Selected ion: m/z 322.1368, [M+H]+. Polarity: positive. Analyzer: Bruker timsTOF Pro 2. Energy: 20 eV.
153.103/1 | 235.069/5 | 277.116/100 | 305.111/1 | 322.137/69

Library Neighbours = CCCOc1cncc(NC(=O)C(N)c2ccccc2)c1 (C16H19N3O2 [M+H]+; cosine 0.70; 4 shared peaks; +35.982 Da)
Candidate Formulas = C10H23Cl2F2N5 (-1.0 ppm), C16H17F2N3O2 (+2.0 ppm), C12H24N3O3PS (+6.0 ppm), C12H23ClF3NO3 (-7.3 ppm), C13H21F2N3O2S (-8.5 ppm); 41 CHNOPSFCl formulas within 10 ppm
Formula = C16H17F2N3O2
Groups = amide, primary amine, benzene ring, pyridine, aryl fluoride
Smiles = CCCOc1cncc(NC(=O)C(N)c2ccc(F)cc2F)c1
